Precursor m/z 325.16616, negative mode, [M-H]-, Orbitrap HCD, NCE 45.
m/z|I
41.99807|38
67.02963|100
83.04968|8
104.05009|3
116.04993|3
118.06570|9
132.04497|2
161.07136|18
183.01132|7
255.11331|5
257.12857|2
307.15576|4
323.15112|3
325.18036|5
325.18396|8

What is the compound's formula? C18H22N4O2. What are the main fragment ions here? 161.07136 C9H9N2O-, 67.02963 C3H3N2-, 41.99807 CNO-. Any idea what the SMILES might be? O=C(NC1CC(Cn2cccn2)CC1O)c1ccnc2c1CCC2.
